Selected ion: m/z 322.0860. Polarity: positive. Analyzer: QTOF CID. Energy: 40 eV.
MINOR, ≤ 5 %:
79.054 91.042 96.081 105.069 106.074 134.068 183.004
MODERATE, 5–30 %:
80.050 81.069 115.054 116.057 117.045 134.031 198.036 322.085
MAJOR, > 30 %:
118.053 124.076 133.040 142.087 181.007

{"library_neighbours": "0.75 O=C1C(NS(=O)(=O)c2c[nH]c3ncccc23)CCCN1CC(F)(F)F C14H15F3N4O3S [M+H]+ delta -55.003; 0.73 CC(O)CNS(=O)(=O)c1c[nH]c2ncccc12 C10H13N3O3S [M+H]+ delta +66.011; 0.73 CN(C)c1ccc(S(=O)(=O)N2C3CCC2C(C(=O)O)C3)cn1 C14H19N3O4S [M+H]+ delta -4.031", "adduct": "[M+H]+", "neutral_mass": "321.0783", "candidate_formulas": "C10H18ClF2NO6 (-1.1 ppm), C14H15N3O4S (+1.2 ppm), C8H17F2N3O6S (-5.9 ppm), C13H18Cl2FN3O (-7.4 ppm); 70 CHNOPSFCl formulas within 10 ppm", "formula": "C14H15N3O4S", "fragments": "181.007 C7H5N2O2S+; 124.076 C7H10NO+; 118.053 C7H6N2+", "smiles": "O=C(O)C1CC2CCC1N2S(=O)(=O)c1c[nH]c2ncccc12", "name": "7-{1H-pyrrolo[2,3-b]pyridine-3-sulfonyl}-7-azabicyclo[2.2.1]heptane-2-carboxylic acid"}
